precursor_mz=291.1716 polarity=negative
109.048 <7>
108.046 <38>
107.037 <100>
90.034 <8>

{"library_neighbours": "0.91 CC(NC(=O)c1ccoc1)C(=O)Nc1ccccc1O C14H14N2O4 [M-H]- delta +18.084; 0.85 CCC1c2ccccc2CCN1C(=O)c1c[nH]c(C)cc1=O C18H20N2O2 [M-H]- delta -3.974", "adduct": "[M-H]-", "formula": "C16H24N2O3", "fragments": "108.046 C6H6NO-; 107.037 C6H5NO-; 90.034 C6H4N-", "smiles": "C1COC(C(C)(C)C)C1CNC(=O)c1ccc(=O)n(C)c1", "name": "N-{[(2S,3R)-2-tert-butyloxolan-3-yl]methyl}-1-methyl-6-oxo-1,6-dihydropyridine-3-carboxamide", "instrument": "Bruker timsTOF Pro 2", "collision_energy": "60 eV", "ccs": "178.2"}
